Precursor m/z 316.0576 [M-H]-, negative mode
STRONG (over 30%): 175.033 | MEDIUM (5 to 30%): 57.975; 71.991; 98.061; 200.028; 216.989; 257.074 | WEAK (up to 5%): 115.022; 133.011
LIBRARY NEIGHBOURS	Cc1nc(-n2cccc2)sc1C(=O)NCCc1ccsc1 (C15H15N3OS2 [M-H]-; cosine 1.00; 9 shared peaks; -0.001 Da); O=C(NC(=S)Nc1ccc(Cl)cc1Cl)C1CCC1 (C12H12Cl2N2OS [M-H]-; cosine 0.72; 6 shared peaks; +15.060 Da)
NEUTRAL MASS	317.0657
FORMULA	C15H15N3OS2
FRAGMENTS	175.033 C9H7N2S-; 98.061 C5H8NO-; 57.975 CNS-
SMILES	C(=O)(NC(=S)Nc1nc(-c2ccccc2)cs1)C1CCC1
INSTRUMENT	Orbitrap ID-X
COLLISION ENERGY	30% (normalized)
